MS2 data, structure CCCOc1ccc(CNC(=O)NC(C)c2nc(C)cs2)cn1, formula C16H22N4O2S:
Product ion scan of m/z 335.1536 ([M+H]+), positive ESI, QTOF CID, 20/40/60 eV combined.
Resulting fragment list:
126.038:999 108.045:388 143.064:203 150.092:154 169.044:84 151.051:53 167.118:42 80.051:41 73.012:34 335.154:23 125.072:21 100.023:20
